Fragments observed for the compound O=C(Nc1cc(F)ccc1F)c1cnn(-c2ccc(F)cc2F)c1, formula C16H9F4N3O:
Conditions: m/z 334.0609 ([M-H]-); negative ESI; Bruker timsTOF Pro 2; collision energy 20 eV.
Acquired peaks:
334.061	100	C16H8F4N3O-
159.037	47	C9H4FN2-
179.043	44	C9H5F2N2-
287.045	32
314.055	23	C16H7F3N3O-
128.033	7
307.050	4
152.032	4
294.049	3	C16H6F2N3O-
267.037	2
CCS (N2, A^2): 173.4
